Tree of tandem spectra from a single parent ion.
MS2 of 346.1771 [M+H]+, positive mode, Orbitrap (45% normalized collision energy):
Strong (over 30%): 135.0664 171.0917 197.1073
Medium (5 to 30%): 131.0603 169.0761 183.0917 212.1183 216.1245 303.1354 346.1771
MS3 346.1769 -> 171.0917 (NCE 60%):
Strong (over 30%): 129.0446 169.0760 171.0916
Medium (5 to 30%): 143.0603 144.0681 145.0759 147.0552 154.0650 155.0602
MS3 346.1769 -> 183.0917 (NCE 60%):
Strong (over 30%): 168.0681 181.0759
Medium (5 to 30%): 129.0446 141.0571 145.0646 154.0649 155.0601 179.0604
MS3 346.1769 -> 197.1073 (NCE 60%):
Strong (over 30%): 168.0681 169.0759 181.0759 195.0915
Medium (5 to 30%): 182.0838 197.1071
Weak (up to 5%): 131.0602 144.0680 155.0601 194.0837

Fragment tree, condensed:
C19H20N7+ -(C8H9N5)-> C11H11N2+
C19H20N7+ -(C7H9N5)-> C12H11N2+
C19H20N7+ -(C6H7N5)-> C13H13N2+
Q: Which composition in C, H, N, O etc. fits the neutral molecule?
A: C19H19N7
Q: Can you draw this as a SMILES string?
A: n1nc(C)n2ccnc(N3CCC(c4ccc5cccnc5n4)CC3)c12
